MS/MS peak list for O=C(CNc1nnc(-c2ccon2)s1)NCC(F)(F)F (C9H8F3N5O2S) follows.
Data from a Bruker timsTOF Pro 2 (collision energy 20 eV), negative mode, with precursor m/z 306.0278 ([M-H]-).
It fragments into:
+++ >30%: m/z 160.033; 205.034; 306.027 [C9H7F3N5O2S-]
++ 5-30%: m/z 68.013 [C3H2NO-]; 185.027; 237.000; 237.007 [C6H4F3N4OS-]; 263.010
